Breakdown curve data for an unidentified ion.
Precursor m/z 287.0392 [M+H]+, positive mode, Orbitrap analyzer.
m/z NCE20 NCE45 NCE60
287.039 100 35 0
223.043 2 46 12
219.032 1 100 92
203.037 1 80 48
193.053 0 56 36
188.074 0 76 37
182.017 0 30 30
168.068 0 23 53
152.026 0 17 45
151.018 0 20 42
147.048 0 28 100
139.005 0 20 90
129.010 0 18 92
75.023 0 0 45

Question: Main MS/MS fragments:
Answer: 223.043 C11H9ClFN2+, 219.032 C11H8ClN2O+, 203.037 C11H8ClN2+, 193.053 C10H10ClN2+, 188.074 C11H9FN2+, 75.023 C6H3+
Question: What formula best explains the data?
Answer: C12H9ClF2N2O2
Question: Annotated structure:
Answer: Cc1nn(-c2cccc(Cl)c2)c(C(F)F)c1C(=O)O
